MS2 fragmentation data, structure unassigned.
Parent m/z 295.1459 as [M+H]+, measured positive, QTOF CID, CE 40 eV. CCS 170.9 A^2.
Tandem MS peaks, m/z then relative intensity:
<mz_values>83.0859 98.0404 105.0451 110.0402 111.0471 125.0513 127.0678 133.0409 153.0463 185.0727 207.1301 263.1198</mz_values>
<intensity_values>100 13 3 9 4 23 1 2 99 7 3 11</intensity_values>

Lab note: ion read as [M+H]+, so M = 295.1459 - 1.0073 = 294.1386 Da.
Searched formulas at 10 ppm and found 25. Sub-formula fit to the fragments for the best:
C16H23O3P +0.5 ppm, 91%
C15H19FN2O3 +2.2 ppm, 100%
C9H20FN6O2P +5.7 ppm, 99%
Chosen: C15H19FN2O3. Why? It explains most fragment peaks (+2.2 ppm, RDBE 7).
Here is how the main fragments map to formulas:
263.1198 C14H16FN2O2+, loss of methanol (CH4O)
153.0463 C7H6FN2O+, loss of C8H14O2
125.0513 C6H6FN2+, loss of C9H14O3
110.0402 C6H5FN+, loss of C9H15NO3
83.0859 C6H11+, loss of C9H9FN2O3
Candidate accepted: N(C(=O)C1CCCCC1)c1ccc(F)c(NC(=O)OC)c1, C15H19FN2O3.
